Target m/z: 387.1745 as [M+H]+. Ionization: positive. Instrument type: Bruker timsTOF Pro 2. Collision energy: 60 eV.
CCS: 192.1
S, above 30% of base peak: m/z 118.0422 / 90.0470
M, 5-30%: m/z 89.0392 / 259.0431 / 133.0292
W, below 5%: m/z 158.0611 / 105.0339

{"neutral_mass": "386.1664", "formula": "C21H26N2O3S", "fragments": "259.0431 C14H11O3S+; 158.0611 C10H8NO+; 118.0422 C8H6O+; 90.0470 C7H6+; 89.0392 C7H5+", "smiles": "CC(N)C1CCCN(C(=O)c2cccc(CS(=O)(=O)c3ccccc3)c2)C1", "name": "1-(1-{3-[(benzenesulfonyl)methyl]benzoyl}piperidin-3-yl)ethan-1-amine"}
